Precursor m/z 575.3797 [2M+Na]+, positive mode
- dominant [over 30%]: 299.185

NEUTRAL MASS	276.1950
FORMULA	C15H24N4O
PRECURSOR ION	C30H48N8NaO2+
FRAGMENTS	299.185 C15H24N4NaO+
RDBE	6
INSTRUMENT	Bruker timsTOF Pro 2
COLLISION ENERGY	40 eV
CCS	244.8
